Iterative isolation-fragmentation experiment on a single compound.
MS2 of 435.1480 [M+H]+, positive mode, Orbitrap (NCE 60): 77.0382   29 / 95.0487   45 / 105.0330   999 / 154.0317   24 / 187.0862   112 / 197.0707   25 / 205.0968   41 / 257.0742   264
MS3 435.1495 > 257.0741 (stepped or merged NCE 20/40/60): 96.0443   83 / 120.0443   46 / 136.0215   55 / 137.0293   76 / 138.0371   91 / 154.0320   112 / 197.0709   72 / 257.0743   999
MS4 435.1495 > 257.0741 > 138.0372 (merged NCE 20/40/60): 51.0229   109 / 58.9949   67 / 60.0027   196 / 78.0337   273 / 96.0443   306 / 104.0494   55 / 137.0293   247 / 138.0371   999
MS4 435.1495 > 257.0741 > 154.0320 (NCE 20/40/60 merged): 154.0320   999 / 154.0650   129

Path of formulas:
C23H23N4O3S+ -(C9H10N2O2)-> C14H13N2OS+ -(C7H5NO)-> C7H8NS+
C23H23N4O3S+ -(C9H10N2O2)-> C14H13N2OS+ -(C7H5N)-> C7H8NOS+
{"formula": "C23H22N4O3S", "smiles": "O=C(CNC(=O)c1ccccc1)NCCSc1ccc(C(=O)Nc2ccccc2)cn1", "name": "N-PHENYL-6-({2-[2-(PHENYLFORMAMIDO)ACETAMIDO]ETHYL}SULFANYL)PYRIDINE-3-CARBOXAMIDE"}
